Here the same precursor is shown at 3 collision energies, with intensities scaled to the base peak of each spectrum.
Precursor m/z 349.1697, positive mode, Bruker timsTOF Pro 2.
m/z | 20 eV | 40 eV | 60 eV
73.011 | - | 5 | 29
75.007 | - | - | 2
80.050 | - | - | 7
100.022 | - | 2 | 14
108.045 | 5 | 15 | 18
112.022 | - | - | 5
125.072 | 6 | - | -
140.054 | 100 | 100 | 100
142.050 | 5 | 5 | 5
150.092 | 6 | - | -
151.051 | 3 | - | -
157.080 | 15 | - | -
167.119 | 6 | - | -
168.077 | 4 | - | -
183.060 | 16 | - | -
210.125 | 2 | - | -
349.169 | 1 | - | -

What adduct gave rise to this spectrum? [M+H]+
What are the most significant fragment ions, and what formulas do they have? 183.060 C8H11N2OS+; 157.080 C7H13N2S+; 140.054 C7H10NS+; 108.045 C6H6NO+; 100.022 C4H6NS+
Which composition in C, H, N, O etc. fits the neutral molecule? C17H24N4O2S
Structure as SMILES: Cc1cnc(C(C)(C)NC(=O)NCc2cccnc2OC(C)C)s1
